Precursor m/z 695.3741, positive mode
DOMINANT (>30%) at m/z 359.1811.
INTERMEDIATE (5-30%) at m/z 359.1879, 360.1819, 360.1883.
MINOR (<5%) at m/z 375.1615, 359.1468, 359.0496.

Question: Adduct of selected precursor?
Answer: [2M+Na]+
Question: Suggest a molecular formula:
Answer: C15H24N6O3
Question: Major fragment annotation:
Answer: 359.1811 C15H24N6NaO3+
Question: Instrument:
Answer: Bruker timsTOF Pro 2
Question: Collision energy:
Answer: 20 eV
Question: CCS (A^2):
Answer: 252.7
